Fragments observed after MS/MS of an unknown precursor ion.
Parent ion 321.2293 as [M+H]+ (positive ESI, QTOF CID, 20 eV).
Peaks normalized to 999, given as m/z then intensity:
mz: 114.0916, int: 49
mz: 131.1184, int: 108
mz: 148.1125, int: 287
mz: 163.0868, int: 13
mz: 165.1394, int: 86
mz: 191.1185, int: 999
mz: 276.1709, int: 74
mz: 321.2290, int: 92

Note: [M+H]+ assumed; M = 321.2293 - 1.0073 = 320.2220 Da.
11 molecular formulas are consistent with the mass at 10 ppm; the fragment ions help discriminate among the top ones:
C10H28N10S +0.3 ppm, 10%
C17H28N4O2 +2.5 ppm, 100%
C12H29ClN8 +5.2 ppm, 67%
C10H25FN10O +7.3 ppm, 81%
Consensus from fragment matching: C17H28N4O2 (+2.5 ppm error, RDBE 6).
Peak-by-peak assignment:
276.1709 C15H22N3O2+, loss of dimethylamine or ethylamine (C2H7N)
191.1185 C11H15N2O+, loss of C6H14N2O
165.1394 C10H17N2+, loss of C7H12N2O2
148.1125 C10H14N+, loss of C7H15N3O2
131.1184 C6H15N2O+, loss of C11H14N2O
114.0916 C6H12NO+, loss of C11H17N3O
Fragment-to-structure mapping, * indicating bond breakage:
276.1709 *CC(NC(=O)NCCNC(=O)C(C)C)c1ccccc1
191.1185 *C(=O)NC(CN(C)C)c1ccccc1
165.1394 *NC(CN(C)C)c1ccccc1
148.1125 *C(CN(C)C)c1ccccc1
Identity: N-[2-({[2-(dimethylamino)-1-phenylethyl]carbamoyl}amino)ethyl]-2-methylpropanamide, C17H28N4O2, structure CC(C)C(=O)NCCNC(=O)NC(CN(C)C)c1ccccc1.
